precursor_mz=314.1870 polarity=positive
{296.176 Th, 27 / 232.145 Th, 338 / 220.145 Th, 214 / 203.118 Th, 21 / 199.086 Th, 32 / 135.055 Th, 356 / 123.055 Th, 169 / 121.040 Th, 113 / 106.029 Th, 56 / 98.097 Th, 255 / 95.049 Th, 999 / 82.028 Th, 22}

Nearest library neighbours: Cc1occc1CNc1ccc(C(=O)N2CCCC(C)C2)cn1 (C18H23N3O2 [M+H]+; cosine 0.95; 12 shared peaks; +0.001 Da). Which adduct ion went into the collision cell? [M+H-H2O]+. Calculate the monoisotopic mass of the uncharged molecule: 331.1896. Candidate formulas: C9H27FN7O3P (+1.8 ppm), C18H25N3O3 (+2.1 ppm), C13H25F4N3O2 (+6.0 ppm); 23 CHNOPSFCl formulas within 10 ppm. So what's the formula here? C18H25N3O3. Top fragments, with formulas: 232.145 C13H18N3O+; 135.055 C7H7N2O+; 95.049 C6H7O+. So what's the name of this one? 2-({1-[4-(2-hydroxybutyl)piperazin-1-yl]-1-oxopropan-2-yl}oxy)benzonitrile. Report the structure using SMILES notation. CCC(O)CN1CCN(C(=O)C(C)Oc2ccccc2C#N)CC1. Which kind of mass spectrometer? Bruker timsTOF Pro 2. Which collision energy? 40 eV. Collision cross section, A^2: 182.7.
